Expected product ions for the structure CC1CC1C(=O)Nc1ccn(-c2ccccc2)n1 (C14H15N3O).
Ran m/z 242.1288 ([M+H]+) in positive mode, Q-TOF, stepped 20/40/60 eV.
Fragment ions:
s (above 30% of base peak): 160.088 [C9H10N3+] / 224.119 [C14H14N3+] / 242.129 [C14H16N3O+]
m (5-30%): 77.039 [C6H5+] / 116.050 / 143.061 [C9H7N2+] / 170.072 [C10H8N3+] / 186.067 [C10H8N3O+]
